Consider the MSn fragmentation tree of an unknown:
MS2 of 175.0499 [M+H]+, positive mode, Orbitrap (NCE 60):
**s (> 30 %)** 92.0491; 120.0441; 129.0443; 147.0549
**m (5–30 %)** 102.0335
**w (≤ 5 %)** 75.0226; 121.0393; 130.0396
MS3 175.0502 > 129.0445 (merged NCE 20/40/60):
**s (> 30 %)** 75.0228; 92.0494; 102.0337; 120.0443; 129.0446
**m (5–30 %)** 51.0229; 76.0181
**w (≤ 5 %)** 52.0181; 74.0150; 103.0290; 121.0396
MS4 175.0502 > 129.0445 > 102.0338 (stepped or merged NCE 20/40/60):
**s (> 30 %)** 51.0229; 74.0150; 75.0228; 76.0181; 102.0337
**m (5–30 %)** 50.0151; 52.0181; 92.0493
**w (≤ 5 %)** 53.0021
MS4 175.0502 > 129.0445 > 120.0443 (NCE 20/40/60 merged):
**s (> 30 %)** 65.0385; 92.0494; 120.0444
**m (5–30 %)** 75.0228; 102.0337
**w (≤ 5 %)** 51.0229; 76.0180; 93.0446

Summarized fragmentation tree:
C9H7N2O2+ -(CH2O2)-> C8H5N2+ -(CHN)-> C7H4N+
Identify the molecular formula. C9H6N2O2
Give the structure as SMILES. O=C(O)c1ccc2cccnc2n1
Proper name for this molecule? 1,8-Naphthyridine-2-carboxylic acid
